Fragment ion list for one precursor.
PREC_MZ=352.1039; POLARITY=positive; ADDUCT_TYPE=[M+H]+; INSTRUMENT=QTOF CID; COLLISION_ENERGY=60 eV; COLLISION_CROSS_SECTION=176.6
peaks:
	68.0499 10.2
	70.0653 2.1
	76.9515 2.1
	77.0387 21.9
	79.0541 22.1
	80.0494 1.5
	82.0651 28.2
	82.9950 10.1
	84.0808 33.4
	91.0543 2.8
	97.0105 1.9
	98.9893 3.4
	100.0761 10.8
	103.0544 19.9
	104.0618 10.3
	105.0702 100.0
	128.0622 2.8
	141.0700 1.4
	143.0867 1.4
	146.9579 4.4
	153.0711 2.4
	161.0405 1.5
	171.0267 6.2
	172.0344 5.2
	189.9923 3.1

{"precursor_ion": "C17H22NO3S2+", "fragments": "105.0702 C8H9+; 104.0618 C8H8+; 103.0544 C8H7+; 100.0761 C5H10NO+; 84.0808 C5H10N+; 82.0651 C5H8N+; 79.0541 C6H7+; 77.0387 C6H5+", "diagnostic_ions": "91.0543 = benzyl/tropylium; 84.0808 = tetrahydropyridinium (piperidine type); 77.0387 = phenyl", "formula": "C17H21NO3S2", "rdbe": "8", "groups": "sulfonamide, benzene ring, piperidine, thiophene", "smiles": "Cc1ccccc1COC1CCN(S(=O)(=O)c2ccsc2)CC1"}
